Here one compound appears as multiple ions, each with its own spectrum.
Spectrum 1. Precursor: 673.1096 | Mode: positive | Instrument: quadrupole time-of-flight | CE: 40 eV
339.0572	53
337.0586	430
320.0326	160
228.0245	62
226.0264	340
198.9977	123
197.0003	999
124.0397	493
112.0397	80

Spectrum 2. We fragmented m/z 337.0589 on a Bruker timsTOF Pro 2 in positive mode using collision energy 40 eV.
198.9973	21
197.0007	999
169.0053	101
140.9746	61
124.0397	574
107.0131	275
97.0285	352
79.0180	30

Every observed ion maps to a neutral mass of 336.0512 from 673.1096 as [2M+H]+, 336.0516 from 337.0589 as [M+H]+.
FORMULA: C15H13ClN2O5
FRAGMENTS: from the [2M+H]+ precursor, 337.0586 C15H14ClN2O5+, 320.0326 C15H11ClNO5+, 226.0264 C10H9ClNO3+, 197.0003 C9H6ClO3+, 124.0397 C6H6NO2+
SMILES: O=C(NCc1cc(C(N)=O)co1)c1cc(Cl)c2c(c1)OCCO2
